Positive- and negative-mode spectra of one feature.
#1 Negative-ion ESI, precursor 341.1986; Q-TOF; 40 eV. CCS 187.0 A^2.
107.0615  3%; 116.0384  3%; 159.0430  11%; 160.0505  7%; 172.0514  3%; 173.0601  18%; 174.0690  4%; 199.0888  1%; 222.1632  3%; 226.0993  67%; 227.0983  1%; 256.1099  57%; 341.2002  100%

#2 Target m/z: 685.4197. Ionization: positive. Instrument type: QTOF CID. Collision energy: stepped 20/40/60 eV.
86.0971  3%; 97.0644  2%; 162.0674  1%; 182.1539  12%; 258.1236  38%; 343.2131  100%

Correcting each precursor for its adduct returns 342.2059 from 341.1986 as [M-H]-; 342.2062 from 685.4197 as [2M+H]+.
- Composition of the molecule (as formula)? C19H26N4O2
- Annotated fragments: from the [M-H]- precursor, 256.1099 C14H14N3O2-, 226.0993 C13H12N3O-, 174.0690 C9H8N3O-, 160.0505 C8H6N3O-, 116.0384 C7H4N2-
- Suggested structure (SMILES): c1cccc2nc(NCC3(N4CCCCC4)CCOCC3)[nH]c(=O)c12
